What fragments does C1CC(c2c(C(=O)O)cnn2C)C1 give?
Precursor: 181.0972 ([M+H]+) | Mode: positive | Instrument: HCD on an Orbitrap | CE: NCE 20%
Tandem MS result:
strong (>30%): 153.066 [C7H9N2O2+] 181.097 [C9H13N2O2+]
medium (5-30%): 109.076 [C6H9N2+]
weak (<5%): 55.054 [C4H7+]
